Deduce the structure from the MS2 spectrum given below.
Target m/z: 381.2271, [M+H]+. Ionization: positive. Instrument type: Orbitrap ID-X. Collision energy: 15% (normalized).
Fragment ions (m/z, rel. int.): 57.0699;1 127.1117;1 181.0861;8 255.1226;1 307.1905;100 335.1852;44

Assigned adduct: [M+H]+. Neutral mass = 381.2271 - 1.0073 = 380.2198 Da.
How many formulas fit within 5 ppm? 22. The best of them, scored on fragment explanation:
C21H32O6 -0.2 ppm, 100%
C17H28F4N4O -0.3 ppm, 95%
C15H25FN10O +0.4 ppm, 95%
C19H34F2O3S +0.4 ppm, 95%
C14H32N6O4S -2.0 ppm, 95%
Result: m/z 181.0861 explained (C10H13O3+, C21H32O6); not explained (C17H28F4N4O).
Fragment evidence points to C21H32O6; deviation -0.2 ppm, 6 rings plus double bonds.
The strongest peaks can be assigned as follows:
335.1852 C19H27O5+, loss of ethanol (C2H6O)
307.1905 C18H27O4+, loss of C3H6O2
181.0861 C10H13O3+, loss of C11H20O3
Classification: Carbonyl compounds
The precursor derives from Ethyl 2-(2,3,4-trimethoxy-6-(1-octanoyl)phenyl)acetate (C21H32O6), SMILES CCCCCCCC(=O)c1cc(OC)c(OC)c(OC)c1CC(=O)OCC.
